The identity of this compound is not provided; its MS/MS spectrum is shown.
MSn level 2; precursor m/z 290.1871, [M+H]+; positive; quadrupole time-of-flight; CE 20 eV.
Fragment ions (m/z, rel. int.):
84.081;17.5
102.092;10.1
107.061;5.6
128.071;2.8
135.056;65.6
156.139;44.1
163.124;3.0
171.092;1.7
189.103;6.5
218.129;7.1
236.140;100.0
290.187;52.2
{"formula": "C16H23N3O2", "smiles": "O=C(c1c[nH]nc1C1CC1)N1CCCC(OCC2CC2)C1"}
